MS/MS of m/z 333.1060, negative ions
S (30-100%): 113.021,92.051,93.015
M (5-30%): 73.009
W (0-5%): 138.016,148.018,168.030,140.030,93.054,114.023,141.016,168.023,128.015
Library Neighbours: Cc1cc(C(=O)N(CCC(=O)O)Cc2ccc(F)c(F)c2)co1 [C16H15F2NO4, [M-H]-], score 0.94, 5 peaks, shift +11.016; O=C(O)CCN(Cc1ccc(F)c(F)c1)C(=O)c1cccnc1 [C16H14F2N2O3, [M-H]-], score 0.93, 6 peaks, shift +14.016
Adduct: [M-H]-
Formula: C17H16F2N2O3
Smiles: Cc1ccc(C(=O)N(CCC(=O)O)Cc2ccc(F)c(F)c2)cn1
Instrument: Bruker timsTOF Pro 2
Collision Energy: 60 eV
Ccs: 180.5
